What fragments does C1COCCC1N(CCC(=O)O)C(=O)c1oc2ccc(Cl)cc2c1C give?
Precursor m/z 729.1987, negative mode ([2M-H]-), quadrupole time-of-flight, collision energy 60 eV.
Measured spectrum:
tall: 165.0109 [C9H6ClO-] 292.0744 [C15H15ClNO3-]
medium: 137.0157 [C8H6Cl-]
